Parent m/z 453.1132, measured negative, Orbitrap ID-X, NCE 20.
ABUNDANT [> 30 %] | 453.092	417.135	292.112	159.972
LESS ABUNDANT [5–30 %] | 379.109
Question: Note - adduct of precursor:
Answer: [M+Cl]-
Question: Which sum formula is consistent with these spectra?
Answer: C18H20ClFN8O
Question: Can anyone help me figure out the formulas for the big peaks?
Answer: 417.135 C18H19ClFN8O-
